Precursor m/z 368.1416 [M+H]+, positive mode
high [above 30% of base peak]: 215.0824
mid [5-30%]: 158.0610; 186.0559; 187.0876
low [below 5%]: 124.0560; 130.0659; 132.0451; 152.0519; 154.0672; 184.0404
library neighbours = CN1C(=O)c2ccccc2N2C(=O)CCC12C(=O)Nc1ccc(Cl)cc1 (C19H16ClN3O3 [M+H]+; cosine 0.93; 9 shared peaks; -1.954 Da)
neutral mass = 367.1332
candidate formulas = C20H18FN3O3 (+3.0 ppm), C16H17N9S (+4.3 ppm), C20H18F5N (-4.4 ppm), C14H26ClF4NOS (-4.5 ppm); 90 CHNOPSFCl formulas within 10 ppm
formula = C20H18FN3O3
smiles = Cc1ccc(F)c(NC(=O)C23CCC(=O)N2c2ccccc2C(=O)N3C)c1
instrument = Bruker timsTOF Pro 2
collision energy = 40 eV
ccs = 183.1
